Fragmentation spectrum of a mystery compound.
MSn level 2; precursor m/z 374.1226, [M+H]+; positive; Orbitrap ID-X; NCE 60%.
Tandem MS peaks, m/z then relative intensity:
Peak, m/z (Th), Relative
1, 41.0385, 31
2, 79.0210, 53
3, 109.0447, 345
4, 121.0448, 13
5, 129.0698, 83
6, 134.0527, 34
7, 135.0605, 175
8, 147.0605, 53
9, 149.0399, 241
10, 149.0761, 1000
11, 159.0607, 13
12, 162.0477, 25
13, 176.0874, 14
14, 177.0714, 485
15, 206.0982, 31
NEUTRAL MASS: 373.1148
PRECURSOR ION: C20H21FNO3S+
FRAGMENTS: 177.0714 C11H10FO+; 149.0761 C10H10F+; 149.0399 C9H6FO+; 135.0605 C9H8F+; 109.0447 C7H6F+
DIAGNOSTIC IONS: 109.0447 = fluorobenzyl
FORMULA: C20H20FNO3S
RDBE: 11
CLASS: Organoheterocyclic compounds / Thienopyridines
GROUPS: ester; ketone; tertiary amine; benzene ring; thiophene; aryl fluoride
NAME: Prasugrel
SMILES: CC(=O)Oc1cc2c(s1)CCN(C(C(=O)C1CC1)c1ccccc1F)C2
